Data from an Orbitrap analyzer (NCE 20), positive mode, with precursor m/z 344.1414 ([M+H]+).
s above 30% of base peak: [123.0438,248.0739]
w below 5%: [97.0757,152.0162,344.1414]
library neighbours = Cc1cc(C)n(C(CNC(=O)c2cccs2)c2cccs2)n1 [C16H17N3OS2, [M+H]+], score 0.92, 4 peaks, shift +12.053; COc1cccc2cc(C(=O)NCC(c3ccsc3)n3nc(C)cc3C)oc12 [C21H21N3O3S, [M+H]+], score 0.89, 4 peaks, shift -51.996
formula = C18H21N3O2S
fragments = 248.0739 C13H14NO2S+; 152.0162 C7H6NOS+; 123.0438 C7H7O2+
groups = amide, furan, thiophene, pyrazole
smiles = Cc1cc(C)n(C(CNC(=O)c2cc(C)oc2C)c2cccs2)n1
